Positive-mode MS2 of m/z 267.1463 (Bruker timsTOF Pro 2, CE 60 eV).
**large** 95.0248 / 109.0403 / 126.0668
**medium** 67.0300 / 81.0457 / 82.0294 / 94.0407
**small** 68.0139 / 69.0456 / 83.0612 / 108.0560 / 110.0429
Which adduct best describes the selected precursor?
[M+H]+
What's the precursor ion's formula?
C12H19N4O3+
Propose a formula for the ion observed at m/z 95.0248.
C4H3N2O+
Molecular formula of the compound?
C12H18N4O3
Functional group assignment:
methoxy, urea, pyrimidine
SMILES:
COc1nccc(NC(=O)NCC2CCOCC2)n1
Q: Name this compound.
3-(2-methoxypyrimidin-4-yl)-1-[(oxan-4-yl)methyl]urea
